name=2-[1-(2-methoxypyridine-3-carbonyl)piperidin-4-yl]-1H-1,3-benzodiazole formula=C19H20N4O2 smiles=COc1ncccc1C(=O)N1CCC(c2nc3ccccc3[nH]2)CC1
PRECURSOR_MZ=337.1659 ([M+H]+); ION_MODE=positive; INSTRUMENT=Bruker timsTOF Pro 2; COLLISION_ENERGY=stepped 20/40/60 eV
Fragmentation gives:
78.0340 244
80.0497 89
106.0293 56
108.0446 57
122.0243 23
136.0400 999
216.1502 118
337.1664 762
Ion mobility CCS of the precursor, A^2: 175.7
